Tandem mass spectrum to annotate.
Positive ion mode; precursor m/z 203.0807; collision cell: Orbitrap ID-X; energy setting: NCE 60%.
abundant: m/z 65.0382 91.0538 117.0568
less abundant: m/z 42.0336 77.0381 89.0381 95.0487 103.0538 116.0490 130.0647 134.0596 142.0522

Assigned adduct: [M+H]+. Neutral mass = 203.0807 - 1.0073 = 202.0734 Da.
With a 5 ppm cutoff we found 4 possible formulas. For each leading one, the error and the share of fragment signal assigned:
C6H11ClN6 +0.3 ppm, 25%
C6H10F4N2O +2.5 ppm, 7%
C11H10N2O2 -4.0 ppm, 100%
Checked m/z 89.0381 again - fits C7H5+ under C11H10N2O2, nothing fits under C6H11ClN6.
Taking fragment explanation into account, C11H10N2O2 ranks highest (-4.0 ppm; RDBE 8).
So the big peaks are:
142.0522 C9H6N2+, loss of C2H5O2
95.0487 C6H7O+, loss of C5H4N2O
89.0381 C7H5+, loss of C4H6N2O2
77.0381 C6H5+, loss of C5H6N2O2; phenyl
Explained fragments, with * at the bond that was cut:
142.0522 *c1cccc(-n2ccc(*)n2)c1
77.0381 *c1cccc(*)c1
Identification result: 3-(3-methyl-1H-pyrazol-1-yl)benzoic acid (C11H10N2O2) with SMILES Cc1ccn(-c2cccc(C(=O)O)c2)n1.
